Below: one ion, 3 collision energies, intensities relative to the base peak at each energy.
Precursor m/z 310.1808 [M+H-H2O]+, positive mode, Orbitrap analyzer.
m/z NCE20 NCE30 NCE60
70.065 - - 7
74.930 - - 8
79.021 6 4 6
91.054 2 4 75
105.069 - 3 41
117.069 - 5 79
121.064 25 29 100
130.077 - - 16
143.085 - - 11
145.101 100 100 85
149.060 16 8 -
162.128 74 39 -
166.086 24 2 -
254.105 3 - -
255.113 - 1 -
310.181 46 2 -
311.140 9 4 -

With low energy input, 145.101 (C11H13+) is the prominent product ion; with high energy input, 121.064 (C8H9O+) is.
Suggest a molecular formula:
C20H25NO3
Tentative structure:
COc1cccc(CC(=O)NCC(C)(O)CCc2ccccc2)c1
